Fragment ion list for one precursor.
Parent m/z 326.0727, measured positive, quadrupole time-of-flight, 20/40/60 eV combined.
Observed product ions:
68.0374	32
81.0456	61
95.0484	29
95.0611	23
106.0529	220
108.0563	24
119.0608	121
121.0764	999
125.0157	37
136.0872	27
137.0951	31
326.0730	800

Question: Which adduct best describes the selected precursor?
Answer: [M+H]+
Question: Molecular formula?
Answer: C14H16ClN3O2S
Question: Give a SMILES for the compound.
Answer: Cc1cccc(Cl)c1S(=O)(=O)NC1CC(C)n2ccnc21
Question: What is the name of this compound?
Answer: 2-chloro-6-methyl-N-{5-methyl-5H,6H,7H-pyrrolo[1,2-a]imidazol-7-yl}benzene-1-sulfonamide
